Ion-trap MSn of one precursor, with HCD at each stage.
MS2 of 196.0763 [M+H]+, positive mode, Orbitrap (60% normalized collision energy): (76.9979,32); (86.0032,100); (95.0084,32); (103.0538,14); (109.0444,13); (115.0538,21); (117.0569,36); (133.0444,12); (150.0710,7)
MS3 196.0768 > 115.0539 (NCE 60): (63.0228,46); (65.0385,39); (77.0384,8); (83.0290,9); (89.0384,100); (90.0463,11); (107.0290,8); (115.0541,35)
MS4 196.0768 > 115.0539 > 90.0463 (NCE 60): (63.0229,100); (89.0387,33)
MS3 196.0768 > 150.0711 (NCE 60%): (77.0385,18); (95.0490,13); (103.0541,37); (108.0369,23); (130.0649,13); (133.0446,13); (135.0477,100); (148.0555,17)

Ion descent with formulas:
C10H11FNO2+ -(CH4FNO2)-> C9H7+ -(C2H)-> C7H6+
C10H11FNO2+ -(CH2O2)-> C9H9FN+
{"formula": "C10H10FNO2", "smiles": "O=C(O)c1c(F)ccc2c1CNCC2"}
